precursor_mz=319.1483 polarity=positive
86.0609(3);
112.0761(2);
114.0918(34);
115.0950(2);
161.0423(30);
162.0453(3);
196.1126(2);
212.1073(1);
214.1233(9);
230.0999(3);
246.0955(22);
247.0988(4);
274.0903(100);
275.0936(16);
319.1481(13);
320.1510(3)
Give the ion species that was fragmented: [M+H]+. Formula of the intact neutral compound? C17H22N2O2S. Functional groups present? amide, benzene ring, thiazole. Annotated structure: CCc1sc(=O)n(CCCC(=O)N(C)C)c1-c1ccccc1. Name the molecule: 4-(5-ethyl-2-oxo-4-phenyl-2,3-dihydro-1,3-thiazol-3-yl)-N,N-dimethylbutanamide. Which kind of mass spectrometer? Bruker timsTOF Pro 2. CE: 20 eV. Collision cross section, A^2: 174.9.
